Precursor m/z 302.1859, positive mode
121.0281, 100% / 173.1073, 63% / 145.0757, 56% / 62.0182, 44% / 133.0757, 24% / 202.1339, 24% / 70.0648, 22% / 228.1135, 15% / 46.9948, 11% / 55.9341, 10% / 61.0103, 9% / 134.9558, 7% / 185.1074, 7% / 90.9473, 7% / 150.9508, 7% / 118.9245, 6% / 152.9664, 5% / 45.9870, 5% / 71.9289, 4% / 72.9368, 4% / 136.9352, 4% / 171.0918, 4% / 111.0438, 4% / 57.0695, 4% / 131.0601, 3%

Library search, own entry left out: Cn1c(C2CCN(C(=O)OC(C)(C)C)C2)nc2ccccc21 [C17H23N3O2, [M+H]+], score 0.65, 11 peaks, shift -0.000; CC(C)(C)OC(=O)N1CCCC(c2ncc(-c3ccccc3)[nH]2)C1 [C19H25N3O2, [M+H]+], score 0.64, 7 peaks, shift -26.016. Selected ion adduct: [M+H]+. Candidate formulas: C14H27ClF3N (+0.7 ppm), C17H23N3O2 (-1.3 ppm), C10H23N9S (-3.6 ppm); 9 CHNOPSFCl formulas within 5 ppm. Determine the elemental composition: C17H23N3O2. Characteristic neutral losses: C5H8O2 (a Boc group, as isobutene + CO2) to 202.1339. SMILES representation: CC(C)(C)OC(=O)N1CCCC(c2nc3ccccc3[nH]2)C1. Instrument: Orbitrap ID-X. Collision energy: NCE 60%.
